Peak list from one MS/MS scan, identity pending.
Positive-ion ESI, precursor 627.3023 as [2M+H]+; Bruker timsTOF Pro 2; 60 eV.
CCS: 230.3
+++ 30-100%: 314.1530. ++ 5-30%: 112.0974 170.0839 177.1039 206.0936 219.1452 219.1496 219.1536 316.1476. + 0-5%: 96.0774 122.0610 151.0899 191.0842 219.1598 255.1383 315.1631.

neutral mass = 313.1460
precursor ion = C28H47N6O6S2+
formula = C14H23N3O3S
rdbe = 5
smiles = Cn1ccc(CN2CCCCC2CNS(C)(=O)=O)cc1=O
